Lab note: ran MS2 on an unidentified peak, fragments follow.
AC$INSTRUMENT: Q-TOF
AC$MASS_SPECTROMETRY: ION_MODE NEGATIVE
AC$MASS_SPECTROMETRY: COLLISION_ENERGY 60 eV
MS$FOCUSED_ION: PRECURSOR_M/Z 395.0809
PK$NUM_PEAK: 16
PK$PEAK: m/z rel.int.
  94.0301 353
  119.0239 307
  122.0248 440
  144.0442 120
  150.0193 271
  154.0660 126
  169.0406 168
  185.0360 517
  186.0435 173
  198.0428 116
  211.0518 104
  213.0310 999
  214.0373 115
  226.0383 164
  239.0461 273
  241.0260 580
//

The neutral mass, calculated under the [M-H]- assumption, is 395.0809 + 1.0073 = 396.0882 Da.
Formula: C21H17ClN2O4, +1.2 ppm, RDBE 14 (one of 214 candidates at 10 ppm).
The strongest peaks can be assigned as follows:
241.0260 C12H5N2O4-, loss of C9H11Cl
239.0461 C13H7N2O3-, loss of C8H9ClO
226.0383 C12H6N2O3-, loss of C9H10ClO
213.0310 C11H5N2O3-, loss of C10H11ClO
154.0660 C11H8N-, loss of C10H8ClNO4
150.0193 C7H4NO3-, loss of C14H12ClNO
122.0248 C6H4NO2-, loss of C15H12ClNO2
119.0239 C6H3N2O-, loss of C15H13ClO3
94.0301 C5H4NO-, loss of C16H12ClNO3
Substructure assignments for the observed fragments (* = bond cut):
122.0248 *C(=O)c1ccc(=O)n(*)c1
94.0301 *c1ccc(=O)n(*)c1
Final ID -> O=C(Nc1cccc2c1OCCO2)c1ccc(=O)n(Cc2ccccc2Cl)c1 | C21H17ClN2O4
